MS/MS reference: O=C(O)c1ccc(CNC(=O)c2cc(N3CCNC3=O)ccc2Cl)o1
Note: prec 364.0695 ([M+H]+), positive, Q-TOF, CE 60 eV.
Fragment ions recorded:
> 30 %	79.0188 [C5H3O+],117.0582 [C8H7N+],125.0222 [C6H5O3+],139.0191,195.0327 [C9H8ClN2O+],223.0280 [C10H8ClN2O2+]
5–30 %	97.0292 [C5H5O2+],139.0064 [C6H4ClN2+]
